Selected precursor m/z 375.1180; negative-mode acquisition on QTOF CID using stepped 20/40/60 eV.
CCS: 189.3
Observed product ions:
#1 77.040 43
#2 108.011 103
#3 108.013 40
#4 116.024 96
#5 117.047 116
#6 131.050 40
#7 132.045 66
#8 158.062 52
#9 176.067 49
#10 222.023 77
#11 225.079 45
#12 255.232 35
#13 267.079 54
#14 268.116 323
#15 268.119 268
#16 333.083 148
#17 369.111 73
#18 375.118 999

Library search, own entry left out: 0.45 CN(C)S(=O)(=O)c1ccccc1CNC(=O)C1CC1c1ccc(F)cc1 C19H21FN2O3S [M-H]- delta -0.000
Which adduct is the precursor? [M-H]-
Empirical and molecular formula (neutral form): C19H21FN2O3S
Substructures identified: amide; sulfonamide; benzene ring; aryl fluoride
Enter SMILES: CN(C)S(=O)(=O)c1ccccc1CNC(=O)C1CC1c1ccccc1F
